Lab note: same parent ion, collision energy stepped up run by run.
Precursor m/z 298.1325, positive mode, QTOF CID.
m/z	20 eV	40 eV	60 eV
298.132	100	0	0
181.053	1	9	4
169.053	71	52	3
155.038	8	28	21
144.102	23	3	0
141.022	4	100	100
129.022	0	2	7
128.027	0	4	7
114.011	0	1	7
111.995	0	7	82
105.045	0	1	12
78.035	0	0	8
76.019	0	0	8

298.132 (C14H21ClN3O2+) dominates at low energy and 141.022 (C6H6ClN2+) at high energy.
1. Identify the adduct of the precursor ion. [M+H]+
2. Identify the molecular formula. C14H20ClN3O2
3. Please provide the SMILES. CCOC(=O)CN1CCCN(c2ncccc2Cl)CC1
